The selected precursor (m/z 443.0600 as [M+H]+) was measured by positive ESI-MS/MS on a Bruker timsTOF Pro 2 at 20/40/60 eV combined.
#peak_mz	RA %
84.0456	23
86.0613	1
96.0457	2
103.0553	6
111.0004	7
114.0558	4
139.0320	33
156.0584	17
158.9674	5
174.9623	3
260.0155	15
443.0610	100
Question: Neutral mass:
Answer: 442.0521
Question: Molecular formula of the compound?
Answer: C19H20Cl2N2O4S
Question: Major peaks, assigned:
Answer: 158.9674 C6H4ClOS+, 156.0584 C8H11ClN+, 114.0558 C5H8NO2+, 103.0553 C8H7+, 84.0456 C4H6NO+
Question: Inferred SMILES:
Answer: O=C(NCCc1ccccc1Cl)C1CN(S(=O)(=O)c2ccccc2Cl)CCO1
